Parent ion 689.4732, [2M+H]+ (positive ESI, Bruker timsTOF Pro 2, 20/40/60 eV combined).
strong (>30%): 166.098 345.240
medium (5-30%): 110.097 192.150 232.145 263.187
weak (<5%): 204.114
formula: C18H28N6O
fragments: 345.240 C18H29N6O+, 263.187 C14H23N4O+, 232.145 C13H18N3O+, 166.098 C8H12N3O+, 110.097 C7H12N+
smiles: c1(OCC)cncc(N(C)CC2CCCN(C)C2c2cncn2C)n1
